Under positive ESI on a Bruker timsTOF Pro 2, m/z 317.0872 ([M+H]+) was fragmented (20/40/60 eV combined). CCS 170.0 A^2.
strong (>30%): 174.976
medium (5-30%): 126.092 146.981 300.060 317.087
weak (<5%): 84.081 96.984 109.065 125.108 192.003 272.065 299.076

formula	C14H15ClF2N2O2
smiles	CC1(C)NC(=O)CCC1NC(=O)c1cc(F)c(Cl)cc1F
